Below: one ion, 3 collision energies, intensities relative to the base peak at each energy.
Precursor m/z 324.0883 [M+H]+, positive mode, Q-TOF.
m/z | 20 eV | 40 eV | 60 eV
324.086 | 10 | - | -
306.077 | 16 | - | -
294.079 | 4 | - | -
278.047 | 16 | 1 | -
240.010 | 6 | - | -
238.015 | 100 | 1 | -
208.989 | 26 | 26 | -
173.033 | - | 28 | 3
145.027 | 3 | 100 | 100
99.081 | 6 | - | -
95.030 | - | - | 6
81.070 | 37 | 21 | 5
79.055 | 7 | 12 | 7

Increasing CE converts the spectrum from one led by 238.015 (C8H7F3NO2S+) to one led by 145.027 (C7H4F3+).
fragments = 306.077 C13H15F3NO2S+, 278.047 C11H11F3NO2S+, 238.015 C8H7F3NO2S+, 208.989 C7H4F3O2S+, 145.027 C7H4F3+, 81.070 C6H9+, 79.055 C6H7+
formula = C13H16F3NO3S
smiles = O=S(=O)(NCCC1CCCO1)c1ccc(C(F)(F)F)cc1
name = N-[2-(oxolan-2-yl)ethyl]-4-(trifluoromethyl)benzene-1-sulfonamide
